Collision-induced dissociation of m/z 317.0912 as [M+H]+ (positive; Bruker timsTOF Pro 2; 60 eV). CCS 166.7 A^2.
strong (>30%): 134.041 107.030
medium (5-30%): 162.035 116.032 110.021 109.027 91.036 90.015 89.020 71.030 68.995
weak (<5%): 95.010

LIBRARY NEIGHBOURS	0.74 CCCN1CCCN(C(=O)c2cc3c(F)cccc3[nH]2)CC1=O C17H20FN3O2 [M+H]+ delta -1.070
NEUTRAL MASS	316.0835
CANDIDATE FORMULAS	C15H16F3O2P (-0.2 ppm), C14H12F4N2O2 (+1.4 ppm), C12H22Cl2O5 (-1.6 ppm), C8H14F2N4O7 (+2.7 ppm), C8H17FN4O6S (-4.3 ppm); 68 CHNOPSFCl formulas within 10 ppm
FORMULA	C14H12F4N2O2
PRECURSOR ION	C14H13F4N2O2+
FRAGMENTS	162.035 C9H5FNO+, 134.041 C5H6F2NO+, 109.027 C4H4F3+, 107.030 C4H5F2O+, 91.036 C4H5F2+
SMILES	FC(F)(F)C1(O)CCN(C(=O)c2cc3c(F)cccc3[nH]2)C1
